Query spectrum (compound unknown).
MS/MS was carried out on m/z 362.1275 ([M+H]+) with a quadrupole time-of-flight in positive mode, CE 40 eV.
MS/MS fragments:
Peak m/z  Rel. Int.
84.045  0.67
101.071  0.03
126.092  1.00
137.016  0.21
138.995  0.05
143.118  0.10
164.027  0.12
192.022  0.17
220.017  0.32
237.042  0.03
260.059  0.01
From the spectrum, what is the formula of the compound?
C18H20ClN3O3
Deduced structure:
CC(C)N1CC(NC(=O)Cc2coc(-c3ccc(Cl)cc3)n2)CC1=O
